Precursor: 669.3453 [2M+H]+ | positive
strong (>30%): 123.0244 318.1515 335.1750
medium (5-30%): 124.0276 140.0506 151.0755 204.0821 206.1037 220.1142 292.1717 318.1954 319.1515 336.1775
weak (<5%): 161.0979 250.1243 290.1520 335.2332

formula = C18H23FN2O3
smiles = NC(=O)C1CCOC1CC1CCN(C(=O)c2ccccc2F)CC1
instrument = Bruker timsTOF Pro 2
collision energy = 60 eV
ccs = 259.0
